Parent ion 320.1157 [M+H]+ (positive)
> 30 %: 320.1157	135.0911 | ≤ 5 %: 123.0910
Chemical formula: C16H18ClN3O2. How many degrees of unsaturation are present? 9. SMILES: O=C(COc1ccc(Cl)cc1)NCc1cnn2c1CCCC2. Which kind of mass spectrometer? Orbitrap ID-X. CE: NCE 20.
